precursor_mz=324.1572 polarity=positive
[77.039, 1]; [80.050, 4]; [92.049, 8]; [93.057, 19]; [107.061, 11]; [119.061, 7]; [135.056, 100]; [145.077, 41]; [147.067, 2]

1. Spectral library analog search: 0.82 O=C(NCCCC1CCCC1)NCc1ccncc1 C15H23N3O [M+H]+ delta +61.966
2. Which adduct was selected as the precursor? [M+H]+
3. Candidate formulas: C16H17N7O (+1.4 ppm), C12H22FN3O6 (+2.0 ppm), C15H22ClN5O (-4.2 ppm); 37 CHNOPSFCl formulas within 10 ppm
4. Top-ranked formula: C16H17N7O
5. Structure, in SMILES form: CC(NC(=O)NCc1ccncc1)c1nnnn1-c1ccccc1
6. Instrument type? Bruker timsTOF Pro 2
7. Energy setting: 40 eV
8. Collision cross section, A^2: 174.2
